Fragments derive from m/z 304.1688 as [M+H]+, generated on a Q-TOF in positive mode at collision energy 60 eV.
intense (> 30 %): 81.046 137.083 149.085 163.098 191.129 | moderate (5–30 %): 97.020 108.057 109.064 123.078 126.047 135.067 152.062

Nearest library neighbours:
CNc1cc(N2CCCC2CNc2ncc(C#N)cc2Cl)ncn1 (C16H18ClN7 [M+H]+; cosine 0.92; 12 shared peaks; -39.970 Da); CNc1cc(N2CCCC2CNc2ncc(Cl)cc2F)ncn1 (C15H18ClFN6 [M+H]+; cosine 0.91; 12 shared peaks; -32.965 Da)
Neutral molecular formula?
C14H18FN7
Top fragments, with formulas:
191.129 C10H15N4+; 163.098 C8H11N4+; 81.046 C4H5N2+
Known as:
6-(2-{[(6-fluoropyrimidin-4-yl)amino]methyl}pyrrolidin-1-yl)-N-methylpyrimidin-4-amine
Connectivity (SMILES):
CNc1cc(N2CCCC2CNc2cc(F)ncn2)ncn1
